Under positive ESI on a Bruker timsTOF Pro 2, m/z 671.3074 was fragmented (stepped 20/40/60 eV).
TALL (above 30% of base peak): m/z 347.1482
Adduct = [2M+Na]+
Neutral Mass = 324.1586
Formula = C18H20N4O2
Precursor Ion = C36H40N8NaO4+
